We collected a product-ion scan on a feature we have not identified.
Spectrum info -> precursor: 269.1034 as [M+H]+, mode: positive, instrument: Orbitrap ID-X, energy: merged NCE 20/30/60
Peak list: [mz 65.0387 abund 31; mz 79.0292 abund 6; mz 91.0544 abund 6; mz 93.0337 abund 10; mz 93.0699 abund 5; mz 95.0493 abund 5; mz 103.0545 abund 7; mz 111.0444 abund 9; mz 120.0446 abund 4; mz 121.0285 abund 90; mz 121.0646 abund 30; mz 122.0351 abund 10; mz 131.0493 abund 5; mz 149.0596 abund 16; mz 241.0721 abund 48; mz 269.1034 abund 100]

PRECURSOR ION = C14H13N4O2+
FRAGMENTS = 241.0721 C12H9N4O2+, 121.0646 C8H9O+, 103.0545 C8H7+, 95.0493 C6H7O+, 93.0337 C6H5O+, 91.0544 C7H7+, 79.0292 C4H3N2+, 65.0387 C5H5+
FORMULA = C14H12N4O2
GROUPS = benzene ring, pyrimidine
SMILES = CCOc1ccccc1-c1nc(-c2ccncn2)no1
